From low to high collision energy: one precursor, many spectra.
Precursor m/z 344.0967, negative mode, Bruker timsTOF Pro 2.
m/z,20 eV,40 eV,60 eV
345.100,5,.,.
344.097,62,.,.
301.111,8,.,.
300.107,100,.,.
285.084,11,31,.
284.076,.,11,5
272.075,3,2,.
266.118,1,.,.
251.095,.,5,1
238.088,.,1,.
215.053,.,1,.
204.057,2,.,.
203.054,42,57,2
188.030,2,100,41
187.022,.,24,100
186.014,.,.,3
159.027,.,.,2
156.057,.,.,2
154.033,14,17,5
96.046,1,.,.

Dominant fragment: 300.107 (C17H18NO2S-) at low energy, 187.022 (C11H7OS-) at high energy.
Adduct	[M-H]-
Fragments	300.107 C17H18NO2S-; 285.084 C16H15NO2S-; 284.076 C16H14NO2S-; 203.054 C12H11OS-; 188.030 C11H8OS-; 187.022 C11H7OS-; 154.033 C7H8NOS-
Formula	C18H19NO4S
Smiles	COc1ccc(-c2cc(C(=O)N3CCCC3C(=O)O)sc2C)cc1
